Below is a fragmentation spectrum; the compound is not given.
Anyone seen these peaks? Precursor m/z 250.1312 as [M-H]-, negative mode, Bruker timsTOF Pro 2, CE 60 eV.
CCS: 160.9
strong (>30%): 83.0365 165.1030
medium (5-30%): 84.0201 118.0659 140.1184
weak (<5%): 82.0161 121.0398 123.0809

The [M-H]- assignment implies a neutral mass of 250.1312 + 1.0073 = 251.1385 Da.
Candidate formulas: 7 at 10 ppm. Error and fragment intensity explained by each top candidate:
C11H17N5O2 +1.0 ppm, 100%
C8H18FN5O3 -3.5 ppm, 93%
C6H18ClN9 +4.4 ppm, 90%
Fragments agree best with C11H17N5O2, which has 6 rings plus double bonds and a +1.0 ppm error.
Annotated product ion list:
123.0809 C8H11O-, loss of C3H5N5O
83.0365 C2H3N4-, loss of C9H13NO2
These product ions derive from NC(=O)c1n[nH]nc1NC(=O)CCC1CCCC1, molecular formula C11H17N5O2.
